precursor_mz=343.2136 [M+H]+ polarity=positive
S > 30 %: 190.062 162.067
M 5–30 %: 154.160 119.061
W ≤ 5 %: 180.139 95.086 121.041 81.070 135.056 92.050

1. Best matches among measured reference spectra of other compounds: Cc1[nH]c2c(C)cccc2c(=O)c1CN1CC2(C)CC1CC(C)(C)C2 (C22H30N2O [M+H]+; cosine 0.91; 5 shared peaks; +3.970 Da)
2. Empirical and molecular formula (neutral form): C19H26N4O2
3. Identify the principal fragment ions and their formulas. 190.062 C9H8N3O2+; 180.139 C11H18NO+; 162.067 C8H8N3O+; 154.160 C10H20N+; 119.061 C7H7N2+; 95.086 C7H11+
4. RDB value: 9
5. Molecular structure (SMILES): Cn1nc(-c2ccco2)cc1NC(=O)N1CCCC2(CCCCC2)C1
6. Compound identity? N-[3-(furan-2-yl)-1-methyl-1H-pyrazol-5-yl]-2-azaspiro[5.5]undecane-2-carboxamide
7. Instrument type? Bruker timsTOF Pro 2
8. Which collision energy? 40 eV
9. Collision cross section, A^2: 189.2
